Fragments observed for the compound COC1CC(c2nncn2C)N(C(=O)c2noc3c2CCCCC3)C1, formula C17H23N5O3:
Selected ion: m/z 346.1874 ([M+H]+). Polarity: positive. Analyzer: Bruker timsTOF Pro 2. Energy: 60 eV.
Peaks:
over 30%: [164.071 [C9H10NO2+]]
5 to 30%: [91.055, 136.076 [C8H10NO+], 81.071, 93.058 [C6H7N+], 77.039, 84.057 [C3H6N3+], 108.081 [C7H10N+], 79.055, 80.014 [C4H2NO+], 110.071 [C5H8N3+], 94.029 [C5H4NO+]]
up to 5%: [80.051 [C5H6N+], 118.065 [C8H8N+], 94.066 [C6H8N+], 93.070, 182.082, 109.066, 134.072 [C7H8N3+], 108.045 [C6H6NO+]]
CCS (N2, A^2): 184.6
